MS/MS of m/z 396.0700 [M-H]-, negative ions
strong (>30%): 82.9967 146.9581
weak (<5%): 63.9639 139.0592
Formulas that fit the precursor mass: C16H19N3O5S2 (+1.7 ppm), C19H10F3N5O2 (-3.5 ppm), C13H24Cl2F2NO4P (-3.9 ppm), C14H18F2NO8P (+8.7 ppm), C21H11N5O4 (-9.6 ppm); 191 CHNOPSFCl formulas within 10 ppm. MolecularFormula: C16H19N3O5S2. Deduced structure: NC(=O)c1ccc(CNC(=O)c2sccc2S(=O)(=O)N2CCCCC2)o1. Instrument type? Bruker timsTOF Pro 2. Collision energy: 60 eV. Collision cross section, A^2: 189.6.
